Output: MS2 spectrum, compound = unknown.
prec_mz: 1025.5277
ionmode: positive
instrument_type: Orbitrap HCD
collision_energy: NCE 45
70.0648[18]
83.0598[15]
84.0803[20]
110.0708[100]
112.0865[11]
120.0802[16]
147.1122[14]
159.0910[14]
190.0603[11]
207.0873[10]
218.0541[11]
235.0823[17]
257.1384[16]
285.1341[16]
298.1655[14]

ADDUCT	[M+H]+
NEUTRAL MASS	1024.5243
PRECURSOR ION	C50H69N14O10+
FRAGMENTS	159.0910 C10H11N2+; 120.0802 C8H10N+; 110.0708 C5H8N3+; 83.0598 C4H7N2+
DIAGNOSTIC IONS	159.0910 = tryptophan immonium; 120.0802 = phenylalanine immonium; 110.0708 = histidine immonium
FORMULA	C50H68N14O10
RDBE	24
CLASS	Amino acids, peptides, and analogues
GROUPS	carboxylic acid, amide, lactam, guanidine, benzene ring, indole, imidazole
NAME	Bremelanotide
SMILES	CCCCC(NC(C)=O)C(=O)NC1CC(=O)NCCCCC(C(=O)O)NC(=O)C(Cc2c[nH]c3ccccc23)NC(=O)C(CCCN=C(N)N)NC(=O)C(Cc2ccccc2)NC(=O)C(Cc2cnc[nH]2)NC1=O
